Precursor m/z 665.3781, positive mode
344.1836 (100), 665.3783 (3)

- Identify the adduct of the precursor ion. [2M+Na]+
- What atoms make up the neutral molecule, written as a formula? C18H27NO4
- Instrument: Bruker timsTOF Pro 2
- Collision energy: 20 eV
- Collision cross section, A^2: 268.4
